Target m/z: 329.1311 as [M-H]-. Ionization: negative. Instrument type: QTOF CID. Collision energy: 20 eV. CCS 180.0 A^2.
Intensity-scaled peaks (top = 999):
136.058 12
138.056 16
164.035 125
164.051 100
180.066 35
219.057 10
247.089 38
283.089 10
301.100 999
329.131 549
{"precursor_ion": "C18H18FN2O3-", "fragments": "301.100 C16H14FN2O3-; 247.089 C13H12FN2O2-; 164.051 C9H7FNO-; 164.035 C8H6NO3-", "formula": "C18H19FN2O3", "smiles": "C1(NC(=O)CNC(=O)c2ccoc2C)(c2ccc(F)cc2)CCC1"}
